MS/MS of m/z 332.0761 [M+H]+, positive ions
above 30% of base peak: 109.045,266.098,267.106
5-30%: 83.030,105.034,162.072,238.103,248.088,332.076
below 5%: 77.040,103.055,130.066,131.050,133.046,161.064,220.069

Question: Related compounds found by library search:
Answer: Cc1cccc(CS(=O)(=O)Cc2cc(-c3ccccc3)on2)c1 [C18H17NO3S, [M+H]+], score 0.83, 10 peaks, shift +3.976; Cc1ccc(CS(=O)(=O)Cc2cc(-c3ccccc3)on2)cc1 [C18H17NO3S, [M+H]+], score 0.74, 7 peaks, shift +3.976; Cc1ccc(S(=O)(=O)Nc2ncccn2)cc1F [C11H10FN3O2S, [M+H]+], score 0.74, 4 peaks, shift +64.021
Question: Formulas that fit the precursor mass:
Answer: C17H14FNO3S (+3.0 ppm), C9H15F6NO3S (+3.4 ppm), C11H15FN5O2PS (+6.1 ppm); 74 CHNOPSFCl formulas within 10 ppm
Question: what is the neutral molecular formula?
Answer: C17H14FNO3S
Question: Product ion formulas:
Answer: 109.045 C7H6F+
Question: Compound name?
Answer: 3-{[(3-fluorophenyl)methanesulfonyl]methyl}-5-phenyl-1,2-oxazole
Question: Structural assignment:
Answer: O=S(=O)(Cc1cccc(F)c1)Cc1cc(-c2ccccc2)on1
Question: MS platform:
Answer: Bruker timsTOF Pro 2
Question: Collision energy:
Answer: stepped 20/40/60 eV
Question: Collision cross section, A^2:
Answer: 169.5
